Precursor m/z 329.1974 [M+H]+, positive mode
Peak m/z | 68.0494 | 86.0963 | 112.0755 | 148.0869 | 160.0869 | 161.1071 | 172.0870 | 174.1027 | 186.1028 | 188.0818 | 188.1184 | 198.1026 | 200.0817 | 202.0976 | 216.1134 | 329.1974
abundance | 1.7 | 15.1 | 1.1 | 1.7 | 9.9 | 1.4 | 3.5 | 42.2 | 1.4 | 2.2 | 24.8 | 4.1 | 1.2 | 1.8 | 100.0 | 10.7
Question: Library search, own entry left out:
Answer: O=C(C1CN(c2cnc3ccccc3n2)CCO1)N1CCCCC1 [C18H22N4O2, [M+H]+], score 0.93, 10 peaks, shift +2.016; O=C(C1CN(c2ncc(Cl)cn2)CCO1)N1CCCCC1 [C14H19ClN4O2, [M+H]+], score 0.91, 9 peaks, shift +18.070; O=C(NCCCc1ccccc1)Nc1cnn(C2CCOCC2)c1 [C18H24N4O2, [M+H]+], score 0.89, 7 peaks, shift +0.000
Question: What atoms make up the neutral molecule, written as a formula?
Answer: C18H24N4O2
Question: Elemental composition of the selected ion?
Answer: C18H25N4O2+
Question: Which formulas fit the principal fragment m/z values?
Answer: 216.1134 C12H14N3O+, 188.1184 C11H14N3+, 174.1027 C10H12N3+
Question: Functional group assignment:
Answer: amide; nitrile; pyridine; piperidine; morpholine
Question: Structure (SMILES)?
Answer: Cc1cc(C)c(C#N)c(N2CCOC(C(=O)N3CCCCC3)C2)n1
Question: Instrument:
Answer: Orbitrap ID-X
Question: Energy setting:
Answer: 45% (normalized)
